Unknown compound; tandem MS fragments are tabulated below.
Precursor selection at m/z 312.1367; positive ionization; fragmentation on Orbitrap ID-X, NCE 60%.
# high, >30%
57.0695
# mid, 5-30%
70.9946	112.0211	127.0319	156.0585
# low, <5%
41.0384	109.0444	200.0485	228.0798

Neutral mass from [M+H]+: 312.1367 - 1.0073 = 311.1294 Da.
How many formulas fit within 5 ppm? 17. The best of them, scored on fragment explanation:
C9H22ClN7OS -0.3 ppm, 99%
C12H23F2N3S2 -2.3 ppm, 99%
C14H21N3O3S -3.0 ppm, 99%
Fragments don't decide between C14H21N3O3S and C12H23F2N3S2 here. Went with C14H21N3O3S (-3.0 ppm, RDBE 6).
Reading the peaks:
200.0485 C7H10N3O2S+, loss of C7H12O
156.0585 C6H10N3S+, loss of C8H12O3
127.0319 C5H7N2S+, loss of C9H15NO3
112.0211 C5H6NS+, loss of C9H16N2O3
57.0695 C4H9+, loss of C10H13N3O3S; butyl cation
41.0384 C3H5+, loss of C11H17N3O3S
Which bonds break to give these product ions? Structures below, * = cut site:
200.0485 *Nc1nc2c(s1)CN(C(=O)O*)CC2
156.0585 *Nc1nc2c(s1)CN(*)CC2
57.0695 *C(C)(C)C
ID: CCOC(=O)N1CCc2nc(NC(=O)C(C)(C)C)sc2C1  FORMULA: C14H21N3O3S
